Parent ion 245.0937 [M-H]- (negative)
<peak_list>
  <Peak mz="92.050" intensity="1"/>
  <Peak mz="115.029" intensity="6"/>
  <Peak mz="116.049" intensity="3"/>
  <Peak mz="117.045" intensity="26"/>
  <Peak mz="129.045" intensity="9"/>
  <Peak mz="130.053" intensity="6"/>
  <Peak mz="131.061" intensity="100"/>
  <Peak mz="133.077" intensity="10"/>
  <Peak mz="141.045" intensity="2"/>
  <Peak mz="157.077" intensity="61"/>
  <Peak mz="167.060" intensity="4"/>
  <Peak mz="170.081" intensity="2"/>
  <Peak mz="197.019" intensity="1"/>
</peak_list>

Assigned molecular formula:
C13H14N2O3
Write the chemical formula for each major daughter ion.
167.060 C11H7N2-; 157.077 C10H9N2-; 133.077 C8H9N2-; 131.061 C8H7N2-; 130.053 C8H6N2-; 129.045 C8H5N2-; 117.045 C7H5N2-; 115.029 C7H3N2-
Sum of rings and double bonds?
8
What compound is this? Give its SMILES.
O=C(O)C1CC1C(=O)N1CCNc2ccccc21
Compound:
rac-(1R,2R)-2-(1,2,3,4-tetrahydroquinoxaline-1-carbonyl)cyclopropane-1-carboxylic acid
Which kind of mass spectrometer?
Bruker timsTOF Pro 2
Which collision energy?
40 eV
CCS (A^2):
170.8
